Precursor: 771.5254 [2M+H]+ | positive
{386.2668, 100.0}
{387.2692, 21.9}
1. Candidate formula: C20H31N7O
2. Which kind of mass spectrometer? Bruker timsTOF Pro 2
3. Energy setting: 20 eV
4. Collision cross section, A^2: 277.4
